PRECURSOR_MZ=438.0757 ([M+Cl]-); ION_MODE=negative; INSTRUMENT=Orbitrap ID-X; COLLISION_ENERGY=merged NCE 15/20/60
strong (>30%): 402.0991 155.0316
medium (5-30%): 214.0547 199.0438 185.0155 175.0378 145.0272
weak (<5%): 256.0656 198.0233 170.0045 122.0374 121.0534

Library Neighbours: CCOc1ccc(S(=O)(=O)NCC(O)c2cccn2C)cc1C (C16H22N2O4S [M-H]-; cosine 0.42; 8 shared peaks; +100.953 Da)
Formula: C18H20F3NO4S
Rdbe: 8
Smiles: CCOc1ccc(S(=O)(=O)NCC(O)c2ccc(C(F)(F)F)cc2)cc1C
